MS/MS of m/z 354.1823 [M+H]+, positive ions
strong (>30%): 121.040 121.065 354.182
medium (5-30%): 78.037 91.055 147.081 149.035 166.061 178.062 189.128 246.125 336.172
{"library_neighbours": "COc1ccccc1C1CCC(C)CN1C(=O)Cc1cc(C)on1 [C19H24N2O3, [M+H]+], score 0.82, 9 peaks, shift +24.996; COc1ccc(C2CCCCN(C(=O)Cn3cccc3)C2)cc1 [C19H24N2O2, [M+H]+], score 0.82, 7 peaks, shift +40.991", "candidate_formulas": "C19H28ClNO3 (-2.1 ppm), C20H23N3O3 (+3.1 ppm), C15H29F2N3S2 (-5.9 ppm), C15H32ClN3S2 (+6.8 ppm), C10H24ClF4N7 (+9.2 ppm); 46 CHNOPSFCl formulas within 10 ppm", "formula": "C20H23N3O3", "precursor_ion": "C20H24N3O3+", "fragments": "178.062 C8H8N3O2+, 121.065 C8H9O+, 121.040 C6H5N2O+", "smiles": "COc1ccc(C2CCCCCN2C(=O)c2ccc(C(N)=O)cn2)cc1", "instrument": "Bruker timsTOF Pro 2", "collision_energy": "stepped 20/40/60 eV", "ccs": "178.5"}
